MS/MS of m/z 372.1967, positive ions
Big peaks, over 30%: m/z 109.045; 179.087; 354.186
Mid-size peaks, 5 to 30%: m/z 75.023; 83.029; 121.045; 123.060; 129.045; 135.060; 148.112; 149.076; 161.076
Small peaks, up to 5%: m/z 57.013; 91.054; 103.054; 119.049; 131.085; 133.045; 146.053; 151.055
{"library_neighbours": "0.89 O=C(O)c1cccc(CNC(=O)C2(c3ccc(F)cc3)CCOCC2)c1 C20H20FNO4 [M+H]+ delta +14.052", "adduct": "[M+H]+", "neutral_mass": "371.1897", "formula": "C22H26FNO3", "precursor_ion": "C22H27FNO3+", "fragments": "354.186 C22H25FNO2+; 179.087 C11H12FO+; 149.076 C10H10F+; 148.112 C10H14N+; 135.060 C9H8F+; 123.060 C8H8F+; 121.045 C8H6F+; 109.045 C7H6F+", "neutral_losses": "H2O (water) to 354.186", "groups": "amide; alcohol; benzene ring; aryl fluoride", "smiles": "Cc1cc(C)cc(C(O)CNC(=O)C2(c3ccc(F)cc3)CCOCC2)c1", "instrument": "Orbitrap ID-X, MSn scans merged into one pseudo-MS2", "collision_energy": "NCE 15/20/40/60 merged"}
